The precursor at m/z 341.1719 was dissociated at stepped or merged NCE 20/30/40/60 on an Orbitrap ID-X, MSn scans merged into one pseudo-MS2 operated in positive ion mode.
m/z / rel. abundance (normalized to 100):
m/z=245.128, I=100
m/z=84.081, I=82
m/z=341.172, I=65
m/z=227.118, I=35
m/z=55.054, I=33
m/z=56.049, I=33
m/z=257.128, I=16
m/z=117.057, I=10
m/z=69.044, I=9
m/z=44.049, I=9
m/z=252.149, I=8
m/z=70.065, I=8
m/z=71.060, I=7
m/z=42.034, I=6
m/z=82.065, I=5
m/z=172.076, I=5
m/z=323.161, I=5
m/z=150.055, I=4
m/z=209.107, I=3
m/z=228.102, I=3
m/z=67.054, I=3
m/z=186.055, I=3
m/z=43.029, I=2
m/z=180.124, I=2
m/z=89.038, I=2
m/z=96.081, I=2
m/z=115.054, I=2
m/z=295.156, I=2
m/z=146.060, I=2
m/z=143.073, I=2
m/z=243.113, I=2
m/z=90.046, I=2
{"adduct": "[M+H]+", "formula": "C17H20N6O2", "smiles": "Cn1nnc(CN2CCC(c3c[nH]c4ccc(C(=O)O)cc34)CC2)n1"}
